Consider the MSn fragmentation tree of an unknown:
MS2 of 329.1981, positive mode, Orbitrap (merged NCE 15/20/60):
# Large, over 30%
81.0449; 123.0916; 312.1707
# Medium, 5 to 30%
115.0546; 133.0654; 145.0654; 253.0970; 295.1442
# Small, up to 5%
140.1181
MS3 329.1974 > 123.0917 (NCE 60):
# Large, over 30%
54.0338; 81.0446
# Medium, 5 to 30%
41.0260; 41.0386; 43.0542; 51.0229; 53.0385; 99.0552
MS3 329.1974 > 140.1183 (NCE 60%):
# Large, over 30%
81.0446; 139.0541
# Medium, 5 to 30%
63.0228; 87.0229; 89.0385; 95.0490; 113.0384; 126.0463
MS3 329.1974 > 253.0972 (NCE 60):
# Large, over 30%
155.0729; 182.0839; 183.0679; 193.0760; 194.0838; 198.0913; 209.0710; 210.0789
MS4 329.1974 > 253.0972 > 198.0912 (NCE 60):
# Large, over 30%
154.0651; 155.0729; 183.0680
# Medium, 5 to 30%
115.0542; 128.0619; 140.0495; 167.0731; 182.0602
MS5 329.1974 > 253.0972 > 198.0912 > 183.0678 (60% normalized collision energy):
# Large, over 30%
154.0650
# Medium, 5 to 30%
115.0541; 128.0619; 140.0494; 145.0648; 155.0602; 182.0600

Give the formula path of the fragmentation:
C18H25N4O2+ -(C11H14N2O2)-> C7H11N2+
C18H25N4O2+ -(C11H11NO2)-> C7H14N3+
C18H25N4O2+ -(C3H12N2)-> C15H13N2O2+ -(C2HNO)-> C13H12NO+ -(CH3)-> C12H9NO+
adduct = [M+H]+
formula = C18H24N4O2
smiles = COc1cccc2c1CCC2(N)C(=O)NCc1ccn(C(C)C)n1
